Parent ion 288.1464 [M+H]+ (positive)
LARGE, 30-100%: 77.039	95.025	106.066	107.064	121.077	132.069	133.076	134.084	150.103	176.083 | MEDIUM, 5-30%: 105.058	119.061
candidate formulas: C14H17N5O2 (+3.1 ppm), C11H21ClF3N3 (+5.3 ppm), C11H21N5O2S (-8.6 ppm); 18 CHNOPSFCl formulas within 10 ppm
formula: C14H17N5O2
precursor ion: C14H18N5O2+
fragments: 176.083 C9H10N3O+, 150.103 C8H12N3+, 134.084 C8H10N2+, 133.076 C8H9N2+, 132.069 C8H8N2+, 121.077 C7H9N2+, 95.025 C4H3N2O+, 77.039 C6H5+
groups: amide; pyridine; morpholine; pyrazole
smiles: O=C(NCc1ccc(N2CCOCC2)nc1)c1cc[nH]n1
name: N-{[6-(morpholin-4-yl)pyridin-3-yl]methyl}-1H-pyrazole-3-carboxamide
instrument: Bruker timsTOF Pro 2
collision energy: 60 eV
